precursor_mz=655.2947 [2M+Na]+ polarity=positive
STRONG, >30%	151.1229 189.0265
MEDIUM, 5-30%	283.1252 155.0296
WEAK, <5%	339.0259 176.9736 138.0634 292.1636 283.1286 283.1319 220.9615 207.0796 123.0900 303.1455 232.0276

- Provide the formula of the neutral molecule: C16H20N4O3
- Key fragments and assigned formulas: 151.1229 C9H15N2+
- Structure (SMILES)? CCC(NC(=O)c1cccc(C(=O)O)n1)c1c(C)nn(C)c1C
- Instrument: Bruker timsTOF Pro 2
- Which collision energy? 60 eV
- Collision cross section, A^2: 249.1
